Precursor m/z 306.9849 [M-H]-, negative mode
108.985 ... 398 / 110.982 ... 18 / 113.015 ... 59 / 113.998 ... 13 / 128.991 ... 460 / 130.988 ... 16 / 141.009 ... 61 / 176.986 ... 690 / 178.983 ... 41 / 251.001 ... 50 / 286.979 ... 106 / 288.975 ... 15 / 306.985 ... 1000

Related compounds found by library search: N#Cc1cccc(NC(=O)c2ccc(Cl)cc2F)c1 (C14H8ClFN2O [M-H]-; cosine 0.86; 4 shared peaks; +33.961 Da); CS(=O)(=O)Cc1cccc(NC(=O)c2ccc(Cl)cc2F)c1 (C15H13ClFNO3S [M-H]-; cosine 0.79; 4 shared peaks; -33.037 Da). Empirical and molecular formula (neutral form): C14H7Cl2FN2O. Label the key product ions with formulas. 176.986 C8H2ClN2O-, 128.991 C6H3ClF-, 108.985 C6H2Cl-. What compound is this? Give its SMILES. N#Cc1ccc(NC(=O)c2ccc(Cl)cc2F)cc1Cl. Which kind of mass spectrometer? Bruker timsTOF Pro 2. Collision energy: 20/40/60 eV combined. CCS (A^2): 164.6.
